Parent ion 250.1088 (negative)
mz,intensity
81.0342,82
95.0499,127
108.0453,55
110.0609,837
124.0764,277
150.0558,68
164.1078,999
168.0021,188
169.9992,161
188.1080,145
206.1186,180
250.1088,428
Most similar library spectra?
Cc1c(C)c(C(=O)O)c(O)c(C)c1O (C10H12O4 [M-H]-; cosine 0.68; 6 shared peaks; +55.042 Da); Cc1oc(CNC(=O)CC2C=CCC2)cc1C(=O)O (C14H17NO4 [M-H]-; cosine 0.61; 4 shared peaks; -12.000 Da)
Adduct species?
[M-H]-
Formula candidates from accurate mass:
C13H17NO4 (+1.3 ppm), C11H19F2NOS (+2.1 ppm), C14H13N5 (-4.1 ppm); 5 CHNOPSFCl formulas within 5 ppm
Formula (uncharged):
C13H17NO4
What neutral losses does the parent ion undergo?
CO2 (carbon dioxide) to 206.1186
Count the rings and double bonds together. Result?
6
What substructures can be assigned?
carboxylic acid, amide, piperidine, furan
Q: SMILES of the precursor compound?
Cc1cc(C)c(C(=O)N2CCCCC2C(=O)O)o1
Instrument:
Orbitrap ID-X
Energy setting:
NCE 30%
